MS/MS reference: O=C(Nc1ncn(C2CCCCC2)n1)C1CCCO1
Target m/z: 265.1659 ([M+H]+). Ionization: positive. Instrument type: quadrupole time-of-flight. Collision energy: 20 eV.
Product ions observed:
71.050;9
85.051;26
167.130;16
183.088;98
265.167;100
